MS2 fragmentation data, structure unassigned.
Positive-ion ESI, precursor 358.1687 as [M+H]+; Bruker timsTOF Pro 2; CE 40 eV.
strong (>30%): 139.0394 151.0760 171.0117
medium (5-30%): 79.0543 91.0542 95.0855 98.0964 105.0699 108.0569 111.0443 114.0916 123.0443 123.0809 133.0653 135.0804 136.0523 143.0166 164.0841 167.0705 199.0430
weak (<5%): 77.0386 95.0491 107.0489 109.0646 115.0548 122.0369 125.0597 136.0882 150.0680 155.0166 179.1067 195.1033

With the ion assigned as [M+H]+, the free molecule has mass 358.1687 - 1.0073 = 357.1614.
Taking C17H27NO5S from the 52 candidates at 10 ppm (+1.2 ppm error, RDBE 5).
Can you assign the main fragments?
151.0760 C9H11O2+, loss of C8H17NO3S
143.0166 C6H7O2S+, loss of C11H21NO3
133.0653 C9H9O+, loss of C8H19NO4S
123.0809 C8H11O+, loss of C9H17NO4S
105.0699 C8H9+, loss of C9H19NO5S
The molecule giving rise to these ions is CCOc1cc(S(=O)(=O)N2CC(C)OC(C)C2)c(OCC)cc1C (C17H27NO5S).
